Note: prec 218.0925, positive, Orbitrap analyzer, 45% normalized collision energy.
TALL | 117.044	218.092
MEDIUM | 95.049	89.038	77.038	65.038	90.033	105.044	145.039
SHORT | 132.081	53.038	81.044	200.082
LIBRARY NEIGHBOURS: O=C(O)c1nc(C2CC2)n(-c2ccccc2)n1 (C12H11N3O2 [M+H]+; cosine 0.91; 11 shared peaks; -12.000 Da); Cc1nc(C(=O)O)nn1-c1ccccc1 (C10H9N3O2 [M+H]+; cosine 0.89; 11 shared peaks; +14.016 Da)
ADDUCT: [M+H]+
CANDIDATE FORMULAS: C11H11N3O2 (+0.4 ppm), C8H15ClF3N (+3.3 ppm), C6H14F3N3S (-3.8 ppm), C6H12ClN7 (+4.4 ppm), C8H12FN3O3 (-4.8 ppm)
FORMULA: C11H11N3O2
PRECURSOR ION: C11H12N3O2+
DIAGNOSTIC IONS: 77.038 = phenyl
SMILES: CCc1nc(C(=O)O)nn1-c1ccccc1
NAME: 5-ethyl-1-phenyl-1H-1,2,4-triazole-3-carboxylic acid
